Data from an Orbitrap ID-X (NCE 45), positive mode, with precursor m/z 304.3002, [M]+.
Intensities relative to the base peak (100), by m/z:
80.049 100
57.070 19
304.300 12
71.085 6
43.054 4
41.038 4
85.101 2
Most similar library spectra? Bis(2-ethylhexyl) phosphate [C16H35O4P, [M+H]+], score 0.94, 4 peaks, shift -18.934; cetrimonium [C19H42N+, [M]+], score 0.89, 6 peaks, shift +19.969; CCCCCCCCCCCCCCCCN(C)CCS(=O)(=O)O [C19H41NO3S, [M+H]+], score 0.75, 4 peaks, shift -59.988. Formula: C21H38N+. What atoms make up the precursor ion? C21H38N+. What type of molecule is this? Pyridines and derivatives / Pyridinium derivatives. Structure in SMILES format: CCCCCCCCCCCCCCCC[n+]1ccccc1. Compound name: Cetylpyridinium.
